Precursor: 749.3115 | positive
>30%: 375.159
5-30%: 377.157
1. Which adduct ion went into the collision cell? [2M+H]+
2. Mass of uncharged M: 374.1510
3. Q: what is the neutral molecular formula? C19H23ClN4O2
4. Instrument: Bruker timsTOF Pro 2
5. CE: 20 eV
6. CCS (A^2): 260.2
